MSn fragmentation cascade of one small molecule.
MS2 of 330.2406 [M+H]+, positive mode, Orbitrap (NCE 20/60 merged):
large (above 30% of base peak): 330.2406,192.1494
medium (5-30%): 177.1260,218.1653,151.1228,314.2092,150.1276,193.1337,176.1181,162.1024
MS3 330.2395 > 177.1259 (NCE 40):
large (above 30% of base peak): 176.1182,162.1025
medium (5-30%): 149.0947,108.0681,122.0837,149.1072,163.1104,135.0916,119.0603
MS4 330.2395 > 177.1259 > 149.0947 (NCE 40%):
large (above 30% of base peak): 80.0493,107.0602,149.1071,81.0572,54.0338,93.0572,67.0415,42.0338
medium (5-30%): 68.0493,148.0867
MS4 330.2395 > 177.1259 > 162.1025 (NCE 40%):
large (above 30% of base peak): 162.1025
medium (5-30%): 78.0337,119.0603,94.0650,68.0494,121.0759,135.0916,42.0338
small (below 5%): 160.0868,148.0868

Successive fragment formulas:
C17H28N7+ -(C7H13N4)-> C10H15N3+ -(C2H4)-> C8H11N3+
C17H28N7+ -(C7H13N4)-> C10H15N3+ -(CH3)-> C9H12N3+
So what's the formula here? C17H27N7. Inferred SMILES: Cc1nc(N2CCN(CCn3nccn3)CC2)cc(C(C)(C)C)n1.
